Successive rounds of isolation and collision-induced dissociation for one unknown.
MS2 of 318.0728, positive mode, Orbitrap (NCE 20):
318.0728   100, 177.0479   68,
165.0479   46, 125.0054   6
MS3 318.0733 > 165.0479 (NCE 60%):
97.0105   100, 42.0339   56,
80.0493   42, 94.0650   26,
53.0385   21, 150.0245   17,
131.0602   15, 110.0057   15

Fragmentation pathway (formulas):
C15H16N3OS2+ -(C7H7NOS)-> C8H9N2S+
Adduct	[M+H]+
Formula	C15H15N3OS2
Smiles	Cc1csc(C(=O)NCc2cc(-c3cccs3)nn2C)c1
